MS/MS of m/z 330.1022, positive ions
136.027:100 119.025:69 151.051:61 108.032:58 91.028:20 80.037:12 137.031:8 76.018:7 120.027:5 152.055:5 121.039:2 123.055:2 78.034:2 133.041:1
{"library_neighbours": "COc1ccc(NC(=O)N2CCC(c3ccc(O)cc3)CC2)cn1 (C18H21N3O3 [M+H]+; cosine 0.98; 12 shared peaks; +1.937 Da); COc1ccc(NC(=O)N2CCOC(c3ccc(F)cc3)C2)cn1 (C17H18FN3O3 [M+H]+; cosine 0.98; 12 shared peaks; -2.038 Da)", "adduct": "[M+H]+", "formula": "C15H15N5O2S", "precursor_ion": "C15H16N5O2S+", "fragments": "151.051 C7H7N2O2+; 119.025 C6H3N2O+; 91.028 C5H3N2+", "rdbe": "11", "smiles": "COc1ccc(NC(=O)Nc2sc3c(c2C#N)CCNC3)cn1", "instrument": "Bruker timsTOF Pro 2", "collision_energy": "60 eV", "ccs": "185.4"}
